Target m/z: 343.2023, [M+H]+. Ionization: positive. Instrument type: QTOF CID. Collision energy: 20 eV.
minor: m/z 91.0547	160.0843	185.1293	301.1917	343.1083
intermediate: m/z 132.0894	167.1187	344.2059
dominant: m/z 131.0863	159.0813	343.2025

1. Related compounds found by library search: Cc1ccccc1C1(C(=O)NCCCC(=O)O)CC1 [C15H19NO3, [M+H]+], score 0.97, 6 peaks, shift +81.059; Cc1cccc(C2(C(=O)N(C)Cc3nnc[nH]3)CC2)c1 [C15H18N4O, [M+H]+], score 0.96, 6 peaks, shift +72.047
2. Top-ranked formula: C20H26N2O3
3. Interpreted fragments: 167.1187 C9H15N2O+, 159.0813 C11H11O+, 131.0863 C10H11+
4. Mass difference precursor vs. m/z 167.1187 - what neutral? C11H12O2
5. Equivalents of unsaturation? 9
6. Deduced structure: C12CCN(C(=O)C3(c4ccccc4C)CC3)CC1N(C(C)=O)CCO2
